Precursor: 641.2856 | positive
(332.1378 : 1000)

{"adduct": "[2M+Na]+", "formula": "C18H19N3O2", "fragments": "332.1378 C18H19N3NaO2+", "instrument": "Bruker timsTOF Pro 2", "collision_energy": "20/40/60 eV combined", "ccs": "267.4"}
